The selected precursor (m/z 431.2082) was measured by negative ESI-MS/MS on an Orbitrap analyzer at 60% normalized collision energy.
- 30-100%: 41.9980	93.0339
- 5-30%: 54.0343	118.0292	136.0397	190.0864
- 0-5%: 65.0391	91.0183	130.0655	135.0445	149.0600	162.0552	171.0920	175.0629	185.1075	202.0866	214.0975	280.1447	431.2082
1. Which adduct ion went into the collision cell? [M-H]-
2. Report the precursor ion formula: C25H27N4O3-
3. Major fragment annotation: 280.1447 C17H18N3O-; 190.0864 C11H12NO2-; 135.0445 C8H7O2-; 118.0292 C7H4NO-; 93.0339 C6H5O-; 54.0343 C3H4N-; 41.9980 CNO-
4. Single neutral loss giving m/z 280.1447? C8H9NO2
5. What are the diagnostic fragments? 41.9980 = cyanate
6. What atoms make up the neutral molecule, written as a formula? C25H28N4O3
7. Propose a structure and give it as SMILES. COc1ccccc1C(=O)NC1CCN(C(=O)c2cc(-c3ccc(C)cc3C)n[nH]2)CC1
